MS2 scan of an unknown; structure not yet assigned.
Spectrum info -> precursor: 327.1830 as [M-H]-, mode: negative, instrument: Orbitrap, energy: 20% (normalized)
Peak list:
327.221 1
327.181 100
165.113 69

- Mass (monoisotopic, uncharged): 328.1899
- Proposed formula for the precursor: C18H23N4O2-
- Deduce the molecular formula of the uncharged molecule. C18H24N4O2
- Canonical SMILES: c1(OC)cccc(CCC(=O)N2CCC(c3n[nH]c(C)n3)CC2)c1
- What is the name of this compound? 3-(3-METHOXYPHENYL)-1-[4-(5-METHYL-4H-1,2,4-TRIAZOL-3-YL)PIPERIDIN-1-YL]PROPAN-1-ONE
